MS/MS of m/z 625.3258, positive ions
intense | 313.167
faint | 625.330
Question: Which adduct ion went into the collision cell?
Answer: [2M+H]+
Question: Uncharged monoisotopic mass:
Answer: 312.1586
Question: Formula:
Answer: C17H20N4O2
Question: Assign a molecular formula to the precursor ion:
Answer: C34H41N8O4+
Question: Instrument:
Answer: Bruker timsTOF Pro 2
Question: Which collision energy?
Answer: 20 eV
Question: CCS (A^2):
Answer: 241.7
